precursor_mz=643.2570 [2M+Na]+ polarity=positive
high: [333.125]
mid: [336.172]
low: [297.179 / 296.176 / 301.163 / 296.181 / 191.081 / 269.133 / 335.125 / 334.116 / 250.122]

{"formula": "C15H22N2O3S", "smiles": "CC(C(=O)NCCN1CCS(=O)(=O)CC1)c1ccccc1", "instrument": "Bruker timsTOF Pro 2", "collision_energy": "20/40/60 eV combined", "ccs": "238.6"}
